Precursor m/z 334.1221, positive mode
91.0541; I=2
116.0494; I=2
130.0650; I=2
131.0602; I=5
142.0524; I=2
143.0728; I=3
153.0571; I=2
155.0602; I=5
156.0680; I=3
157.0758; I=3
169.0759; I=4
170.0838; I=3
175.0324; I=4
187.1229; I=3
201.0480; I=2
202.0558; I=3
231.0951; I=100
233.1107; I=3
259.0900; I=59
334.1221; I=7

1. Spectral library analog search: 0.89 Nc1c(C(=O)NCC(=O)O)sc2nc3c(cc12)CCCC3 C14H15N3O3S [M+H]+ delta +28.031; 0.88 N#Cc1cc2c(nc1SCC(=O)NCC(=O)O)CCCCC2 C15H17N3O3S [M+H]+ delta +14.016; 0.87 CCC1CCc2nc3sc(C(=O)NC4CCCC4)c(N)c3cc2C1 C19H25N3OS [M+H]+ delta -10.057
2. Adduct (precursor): [M+H]+
3. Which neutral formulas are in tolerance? C16H19N3O3S (+0.3 ppm), C24H15NO (-1.6 ppm), C13H17F2N3O5 (+3.6 ppm), C13H17F6NO2 (-4.6 ppm); 35 CHNOPSFCl formulas within 5 ppm
4. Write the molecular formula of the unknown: C16H19N3O3S
5. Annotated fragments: 259.0900 C14H15N2OS+; 231.0951 C13H15N2S+; 155.0602 C10H7N2+
6. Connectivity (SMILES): O=C(O)CNC(=O)CSc1nc2c(cc1C#N)CC(CC)CC2
7. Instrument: Orbitrap ID-X, MSn scans merged into one pseudo-MS2
8. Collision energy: stepped or merged NCE 20/30/40/60
